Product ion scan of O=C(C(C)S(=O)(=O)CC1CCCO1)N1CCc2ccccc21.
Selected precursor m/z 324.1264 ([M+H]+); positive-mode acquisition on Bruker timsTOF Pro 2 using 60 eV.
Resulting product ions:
tall (over 30%) | 118.066; 120.081
medium (5 to 30%) | 174.092; 91.055; 146.061; 146.097; 132.081; 117.058
short (up to 5%) | 103.055; 67.055; 131.073; 77.039
Ion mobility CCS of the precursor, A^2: 169.3
